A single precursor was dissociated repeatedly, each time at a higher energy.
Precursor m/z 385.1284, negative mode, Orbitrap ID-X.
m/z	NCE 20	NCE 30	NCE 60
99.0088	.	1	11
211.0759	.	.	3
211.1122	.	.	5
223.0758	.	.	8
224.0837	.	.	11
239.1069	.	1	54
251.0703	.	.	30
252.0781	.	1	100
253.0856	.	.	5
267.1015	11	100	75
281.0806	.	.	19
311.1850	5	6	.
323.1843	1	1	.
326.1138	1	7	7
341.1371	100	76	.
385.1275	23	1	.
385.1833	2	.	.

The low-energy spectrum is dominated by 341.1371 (C20H21O5-), the high-energy spectrum by 252.0781 (C16H12O3-).
Fragmented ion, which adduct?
[M-H]-
Composition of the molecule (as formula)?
C21H22O7
Likely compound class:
Steroids and steroid derivatives / Oxasteroids and derivatives
Translate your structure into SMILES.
COCC1OC(=O)c2coc3c2C1(C)C1=C(C3=O)C2CCC(=O)C2(C)CC1O
